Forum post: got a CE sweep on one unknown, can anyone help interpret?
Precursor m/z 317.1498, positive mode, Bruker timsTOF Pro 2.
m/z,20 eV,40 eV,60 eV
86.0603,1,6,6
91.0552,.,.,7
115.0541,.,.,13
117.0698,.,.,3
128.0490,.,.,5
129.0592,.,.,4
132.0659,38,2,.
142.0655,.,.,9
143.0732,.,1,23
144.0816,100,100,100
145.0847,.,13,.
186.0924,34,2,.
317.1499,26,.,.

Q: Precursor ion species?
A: [M+H]+
Q: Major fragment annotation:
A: 186.0924 C12H12NO+; 144.0816 C10H10N+; 143.0732 C10H9N+; 132.0659 C5H10NO3+; 115.0541 C9H7+
Q: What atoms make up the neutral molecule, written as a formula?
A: C17H20N2O4
Q: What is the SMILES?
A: Cc1cccc2c(CCC(=O)N3CCOC(C(=O)O)C3)c[nH]c12
